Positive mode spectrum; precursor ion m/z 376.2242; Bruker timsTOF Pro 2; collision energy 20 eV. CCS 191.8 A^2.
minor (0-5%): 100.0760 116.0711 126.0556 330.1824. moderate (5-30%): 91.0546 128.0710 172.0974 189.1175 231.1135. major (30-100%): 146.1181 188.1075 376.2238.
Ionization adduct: [M+H]+
Calculate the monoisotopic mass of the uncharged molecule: 375.2158
For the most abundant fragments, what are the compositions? 231.1135 C13H15N2O2+; 189.1175 C12H15NO+; 188.1075 C12H14NO+; 172.0974 C8H14NO3+; 146.1181 C7H16NO2+; 128.0710 C6H10NO2+; 116.0711 C5H10NO2+; 91.0546 C7H7+
Class-specific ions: 100.0760 = methylene-morpholinium, 91.0546 = benzyl/tropylium
Suggest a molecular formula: C20H29N3O4
Canonical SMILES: CCOCC1CN(C(=O)NC2CC(=O)N(Cc3ccccc3)C2C)CCO1
